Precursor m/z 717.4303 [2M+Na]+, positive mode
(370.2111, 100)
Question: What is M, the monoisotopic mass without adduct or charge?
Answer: 347.2209
Question: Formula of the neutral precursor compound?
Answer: C19H29N3O3
Question: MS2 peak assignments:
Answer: 370.2111 C19H29N3NaO3+
Question: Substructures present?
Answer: amide, methoxy, urea, benzene ring
Question: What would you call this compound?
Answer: 4-methoxy-4-methyl-N-{2-[3-(methylcarbamoyl)phenyl]ethyl}azepane-1-carboxamide
Question: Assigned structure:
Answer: CNC(=O)c1cccc(CCNC(=O)N2CCCC(C)(OC)CC2)c1
Question: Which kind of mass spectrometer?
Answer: Bruker timsTOF Pro 2
Question: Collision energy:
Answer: 40 eV
Question: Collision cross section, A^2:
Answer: 263.1
